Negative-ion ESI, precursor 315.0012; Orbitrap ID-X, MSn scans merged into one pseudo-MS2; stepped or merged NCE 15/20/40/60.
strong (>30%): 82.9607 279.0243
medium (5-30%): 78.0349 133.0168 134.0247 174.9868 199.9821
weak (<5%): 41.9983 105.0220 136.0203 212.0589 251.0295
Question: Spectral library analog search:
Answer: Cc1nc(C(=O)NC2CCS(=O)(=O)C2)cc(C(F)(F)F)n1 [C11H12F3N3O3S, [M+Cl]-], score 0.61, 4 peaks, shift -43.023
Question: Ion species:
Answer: [M+Cl]-
Question: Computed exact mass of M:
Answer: 280.0318
Question: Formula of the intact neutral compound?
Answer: C12H9FN2O3S
Question: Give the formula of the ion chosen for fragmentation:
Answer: C12H9ClFN2O3S-
Question: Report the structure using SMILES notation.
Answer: O=C(Nc1ccc(S(=O)(=O)F)cc1)c1ccncc1
